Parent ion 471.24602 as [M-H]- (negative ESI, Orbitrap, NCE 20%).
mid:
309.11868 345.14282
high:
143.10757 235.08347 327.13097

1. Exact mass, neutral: 472.2533
2. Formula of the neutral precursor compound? C21H36N4O8
3. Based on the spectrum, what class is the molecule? Fatty Acyls / Fatty acid esters
4. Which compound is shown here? Laninamivir octanoate
5. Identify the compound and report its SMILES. CCCCCCCC(=O)OCC(O)C(OC)C1OC(C(=O)O)=CC(N=C(N)N)C1NC(C)=O
